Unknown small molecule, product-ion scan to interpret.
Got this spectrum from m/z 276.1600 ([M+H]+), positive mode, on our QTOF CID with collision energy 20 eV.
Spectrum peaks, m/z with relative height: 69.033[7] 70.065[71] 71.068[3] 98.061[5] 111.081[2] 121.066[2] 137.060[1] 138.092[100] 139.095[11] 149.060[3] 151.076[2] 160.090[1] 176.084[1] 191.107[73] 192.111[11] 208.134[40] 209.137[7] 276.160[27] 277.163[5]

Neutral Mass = 275.1521
Precursor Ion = C16H22NO3+
Fragments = 191.107 C12H15O2+; 138.092 C8H12NO+; 70.065 C4H8N+
Diagnostic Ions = 70.065 = pyrrolinium (proline/pyrrolidine immonium)
Formula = C16H21NO3
Rdbe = 7
Groups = amide, methoxy, benzene ring, pyrrolidine
Smiles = COc1ccc(OC)c(C2CCCN2C(=O)C2CC2)c1
